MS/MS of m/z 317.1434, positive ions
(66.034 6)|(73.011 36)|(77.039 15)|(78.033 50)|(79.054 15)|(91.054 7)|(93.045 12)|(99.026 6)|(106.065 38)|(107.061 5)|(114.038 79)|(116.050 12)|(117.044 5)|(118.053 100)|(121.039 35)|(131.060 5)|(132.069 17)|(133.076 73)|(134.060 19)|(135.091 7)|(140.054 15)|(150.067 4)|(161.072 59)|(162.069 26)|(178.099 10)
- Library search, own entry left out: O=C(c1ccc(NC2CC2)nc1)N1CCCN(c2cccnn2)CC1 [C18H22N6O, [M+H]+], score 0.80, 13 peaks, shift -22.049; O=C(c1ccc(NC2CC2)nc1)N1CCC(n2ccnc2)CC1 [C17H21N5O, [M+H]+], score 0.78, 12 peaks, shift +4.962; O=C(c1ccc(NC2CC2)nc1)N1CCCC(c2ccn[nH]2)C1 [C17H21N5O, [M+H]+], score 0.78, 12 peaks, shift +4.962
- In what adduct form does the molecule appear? [M+H]+
- Which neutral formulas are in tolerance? C10H19F3N4O4 (+0.9 ppm), C16H20N4OS (+1.1 ppm), C21H17FN2 (-4.6 ppm), C11H20F4N4S (+5.2 ppm), C16H17FN4O2 (+8.1 ppm); 42 CHNOPSFCl formulas within 10 ppm
- Which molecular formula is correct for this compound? C16H20N4OS
- Structure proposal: Cc1nc(C)c(C(C)NC(=O)c2ccc(NC3CC3)nc2)s1
- Instrument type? Bruker timsTOF Pro 2
- CE: 60 eV
- CCS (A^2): 184.8
